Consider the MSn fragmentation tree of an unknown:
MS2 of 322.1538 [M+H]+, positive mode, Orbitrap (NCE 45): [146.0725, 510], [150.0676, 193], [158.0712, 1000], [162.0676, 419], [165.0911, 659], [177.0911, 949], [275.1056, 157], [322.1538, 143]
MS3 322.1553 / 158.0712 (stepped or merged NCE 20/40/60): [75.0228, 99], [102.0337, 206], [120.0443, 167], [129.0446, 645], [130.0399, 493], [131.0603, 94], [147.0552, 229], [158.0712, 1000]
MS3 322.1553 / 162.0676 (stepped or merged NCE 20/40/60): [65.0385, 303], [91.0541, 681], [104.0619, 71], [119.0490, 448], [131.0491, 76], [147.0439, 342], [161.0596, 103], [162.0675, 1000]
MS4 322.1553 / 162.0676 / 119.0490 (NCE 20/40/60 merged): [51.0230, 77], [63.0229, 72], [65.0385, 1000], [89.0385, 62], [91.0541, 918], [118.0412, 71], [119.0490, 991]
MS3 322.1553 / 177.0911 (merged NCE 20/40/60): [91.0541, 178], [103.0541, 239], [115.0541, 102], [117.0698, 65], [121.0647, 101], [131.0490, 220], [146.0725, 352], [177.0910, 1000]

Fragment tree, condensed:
C19H20N3O2+, minus C10H12O2 gives C9H8N3+
C19H20N3O2+, minus C9H10N3 gives C10H10O2+, minus C2H3O gives C8H7O+
C19H20N3O2+, minus C8H7N3 gives C11H13O2+
{"formula": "C19H19N3O2", "smiles": "COc1cc2c(cc1OC)CN(c1cnc3ccccc3n1)CC2"}
